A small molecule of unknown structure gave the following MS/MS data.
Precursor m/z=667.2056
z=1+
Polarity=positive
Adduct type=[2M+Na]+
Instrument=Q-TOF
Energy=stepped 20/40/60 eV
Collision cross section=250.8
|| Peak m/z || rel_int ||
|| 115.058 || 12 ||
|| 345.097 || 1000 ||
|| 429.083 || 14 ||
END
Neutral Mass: 322.1075
Precursor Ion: C24H34F6N8NaO2S2+
Formula: C12H17F3N4OS
Name: 3-[(2-methylthiolan-2-yl)methyl]-1-[1-(2,2,2-trifluoroethyl)-1H-pyrazol-4-yl]urea
Smiles: CC1(CNC(=O)Nc2cnn(CC(F)(F)F)c2)CCCS1
